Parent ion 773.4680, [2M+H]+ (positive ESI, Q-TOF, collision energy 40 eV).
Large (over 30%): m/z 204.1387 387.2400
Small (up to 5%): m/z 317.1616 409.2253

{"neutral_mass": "386.2318", "formula": "C21H30N4O3", "smiles": "COC1CC(c2nnc(C)o2)N(C(=O)c2cccc(NC(C)C(C)C)c2C)C1"}
